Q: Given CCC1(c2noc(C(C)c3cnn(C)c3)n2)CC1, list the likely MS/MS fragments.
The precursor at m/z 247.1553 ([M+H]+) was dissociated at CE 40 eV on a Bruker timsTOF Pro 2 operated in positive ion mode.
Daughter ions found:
67.042 Th, 2; 68.050 Th, 5; 82.066 Th, 8; 83.061 Th, 4 [C4H7N2+]; 94.054 Th, 2 [C5H6N2+]; 95.061 Th, 2 [C5H7N2+]; 109.077 Th, 100 [C6H9N2+]
